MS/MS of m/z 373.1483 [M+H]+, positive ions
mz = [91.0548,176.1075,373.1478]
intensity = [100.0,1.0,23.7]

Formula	C19H18F2N4O2
Rdbe	12
Name	4-benzyl-2-{3-[6-(difluoromethyl)pyridin-3-yl]-1,2,4-oxadiazol-5-yl}morpholine
Smiles	FC(F)c1ccc(-c2noc(C3CN(Cc4ccccc4)CCO3)n2)cn1
Instrument	Bruker timsTOF Pro 2
Collision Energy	20/40/60 eV combined
Ccs	198.1
